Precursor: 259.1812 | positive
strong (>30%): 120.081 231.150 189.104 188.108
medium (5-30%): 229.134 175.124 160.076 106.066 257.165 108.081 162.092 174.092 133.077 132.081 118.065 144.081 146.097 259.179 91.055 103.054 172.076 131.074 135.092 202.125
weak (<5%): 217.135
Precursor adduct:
[M+H]+
Possible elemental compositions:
C13H23FN2O2 (-1.7 ppm), C16H22N2O (+2.8 ppm), C14H27O2P (-3.7 ppm), C6H20F2N8O (+4.3 ppm), C11H22F4N2 (+7.8 ppm); 7 CHNOPSFCl formulas within 10 ppm
Molecular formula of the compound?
C16H22N2O
Give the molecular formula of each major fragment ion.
231.150 C14H19N2O+, 189.104 C11H13N2O+, 120.081 C8H10N+
Functional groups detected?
amide; tertiary amine; benzene ring
Best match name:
N-(2-propyl-2,3-dihydro-1H-isoindol-4-yl)cyclobutanecarboxamide
Structural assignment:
CCCN1Cc2cccc(NC(=O)C3CCC3)c2C1
Instrument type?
Bruker timsTOF Pro 2
Which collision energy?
40 eV
CCS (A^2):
166.6
